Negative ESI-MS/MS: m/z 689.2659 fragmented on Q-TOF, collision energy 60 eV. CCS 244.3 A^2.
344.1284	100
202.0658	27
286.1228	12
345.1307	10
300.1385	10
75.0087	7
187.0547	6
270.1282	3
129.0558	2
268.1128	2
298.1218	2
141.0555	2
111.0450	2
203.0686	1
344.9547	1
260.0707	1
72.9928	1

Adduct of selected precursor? [2M-H]-. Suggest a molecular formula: C14H23N3O5S. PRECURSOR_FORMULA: C28H45N6O10S2-. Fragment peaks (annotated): 344.1284 C14H22N3O5S-, 286.1228 C12H20N3O3S-, 202.0658 C7H12N3O2S-. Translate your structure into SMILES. CCn1nc(C)c(S(=O)(=O)N2CCC(OCC(=O)O)CC2)c1C.
